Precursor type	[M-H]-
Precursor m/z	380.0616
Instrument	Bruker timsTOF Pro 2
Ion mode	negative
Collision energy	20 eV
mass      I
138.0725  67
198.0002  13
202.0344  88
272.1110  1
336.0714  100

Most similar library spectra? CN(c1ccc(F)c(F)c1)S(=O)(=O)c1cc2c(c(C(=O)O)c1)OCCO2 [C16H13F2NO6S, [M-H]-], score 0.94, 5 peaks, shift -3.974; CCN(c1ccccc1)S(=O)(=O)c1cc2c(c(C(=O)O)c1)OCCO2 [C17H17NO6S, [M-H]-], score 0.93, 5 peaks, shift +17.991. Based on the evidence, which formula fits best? C17H16FNO6S. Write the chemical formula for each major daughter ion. 336.0714 C16H15FNO4S-, 202.0344 C8H9FNO2S-, 138.0725 C8H9FN-. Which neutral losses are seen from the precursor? CO2 (carbon dioxide) to 336.0714. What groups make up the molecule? carboxylic acid, aniline nitrogen, sulfonamide, benzene ring, aryl fluoride. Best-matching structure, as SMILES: CCN(c1cccc(F)c1)S(=O)(=O)c1cc2c(c(C(=O)O)c1)OCCO2. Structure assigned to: 7-[ethyl(3-fluorophenyl)sulfamoyl]-2,3-dihydro-1,4-benzodioxine-5-carboxylic acid.
